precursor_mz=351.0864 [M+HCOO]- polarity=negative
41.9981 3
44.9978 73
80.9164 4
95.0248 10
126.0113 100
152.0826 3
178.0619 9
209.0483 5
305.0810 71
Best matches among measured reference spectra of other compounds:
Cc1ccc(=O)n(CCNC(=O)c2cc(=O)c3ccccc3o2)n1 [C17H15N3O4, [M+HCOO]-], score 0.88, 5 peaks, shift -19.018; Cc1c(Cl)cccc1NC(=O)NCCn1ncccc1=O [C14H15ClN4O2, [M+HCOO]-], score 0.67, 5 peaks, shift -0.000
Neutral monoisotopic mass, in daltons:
306.0884
Which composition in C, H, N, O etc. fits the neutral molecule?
C14H15ClN4O2
Characteristic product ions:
41.9981 = cyanate
Which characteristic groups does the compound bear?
urea; benzene ring; aryl chloride
Inferred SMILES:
c1cc(NC(=O)NCCCn2ncccc2=O)ccc1Cl
MS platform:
Orbitrap ID-X
CE:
20% (normalized)
